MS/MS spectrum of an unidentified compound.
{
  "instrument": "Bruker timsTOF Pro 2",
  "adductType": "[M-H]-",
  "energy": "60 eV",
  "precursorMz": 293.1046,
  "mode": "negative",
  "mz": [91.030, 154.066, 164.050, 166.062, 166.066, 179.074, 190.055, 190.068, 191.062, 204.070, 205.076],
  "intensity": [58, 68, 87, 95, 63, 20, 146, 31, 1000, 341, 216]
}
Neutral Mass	294.1117
Precursor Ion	C16H13N4O2-
Fragments	166.066 C12H8N-; 164.050 C12H6N-; 154.066 C11H8N-; 91.030 C5H3N2-
Formula	C16H14N4O2
Rdbe	12
Groups	carboxylic acid; benzene ring; pyridine
Name	3-methyl-2-[2-(1-methyl-1H-1,2,3-triazol-5-yl)ethenyl]quinoline-4-carboxylic acid
Smiles	Cn1nncc1C=Cc1nc2ccccc2c(C(=O)O)c1C
